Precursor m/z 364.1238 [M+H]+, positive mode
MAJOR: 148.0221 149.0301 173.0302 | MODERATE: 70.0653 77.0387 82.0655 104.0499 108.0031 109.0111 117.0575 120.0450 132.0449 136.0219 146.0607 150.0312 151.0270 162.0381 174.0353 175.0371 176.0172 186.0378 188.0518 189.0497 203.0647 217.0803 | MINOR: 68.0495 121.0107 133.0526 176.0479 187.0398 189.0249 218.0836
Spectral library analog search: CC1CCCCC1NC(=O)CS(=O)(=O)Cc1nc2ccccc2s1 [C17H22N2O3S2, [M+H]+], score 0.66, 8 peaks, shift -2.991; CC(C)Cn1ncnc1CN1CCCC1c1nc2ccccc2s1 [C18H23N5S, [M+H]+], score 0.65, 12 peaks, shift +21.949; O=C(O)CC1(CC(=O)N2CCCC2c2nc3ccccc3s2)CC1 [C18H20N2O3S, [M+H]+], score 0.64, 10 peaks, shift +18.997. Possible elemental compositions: C24H14FN3 (-1.8 ppm), C19H17N5OS (+3.1 ppm), C12H22N5O4PS (+9.7 ppm); 97 CHNOPSFCl formulas within 10 ppm. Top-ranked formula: C19H17N5OS. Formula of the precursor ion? C19H18N5OS+. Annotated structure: n1nn(CC(=O)N2CCCC2c2nc3ccccc3s2)c2ccccc12. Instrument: Bruker timsTOF Pro 2. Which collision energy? 60 eV. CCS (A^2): 181.1.
